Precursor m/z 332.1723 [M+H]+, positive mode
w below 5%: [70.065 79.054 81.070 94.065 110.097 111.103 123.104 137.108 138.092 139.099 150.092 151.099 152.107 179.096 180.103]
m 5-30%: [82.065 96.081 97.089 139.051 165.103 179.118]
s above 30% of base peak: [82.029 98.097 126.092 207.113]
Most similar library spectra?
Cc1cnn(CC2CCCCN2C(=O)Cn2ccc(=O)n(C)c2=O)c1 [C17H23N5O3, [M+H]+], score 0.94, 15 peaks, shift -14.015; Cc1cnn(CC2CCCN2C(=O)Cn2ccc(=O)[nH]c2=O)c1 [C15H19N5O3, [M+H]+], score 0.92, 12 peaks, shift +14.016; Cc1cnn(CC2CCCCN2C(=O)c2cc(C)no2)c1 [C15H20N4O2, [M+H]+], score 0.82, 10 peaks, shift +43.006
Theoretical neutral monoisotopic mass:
331.1644
Predicted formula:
C16H21N5O3
Putative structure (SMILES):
Cn1c(=O)ccn(CC(=O)N2CCCCC2Cn2cccn2)c1=O
Name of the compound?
3-methyl-1-(2-oxo-2-{2-[(1H-pyrazol-1-yl)methyl]piperidin-1-yl}ethyl)-1,2,3,4-tetrahydropyrimidine-2,4-dione
Instrument:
Bruker timsTOF Pro 2
CE:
60 eV
Collision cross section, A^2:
173.3
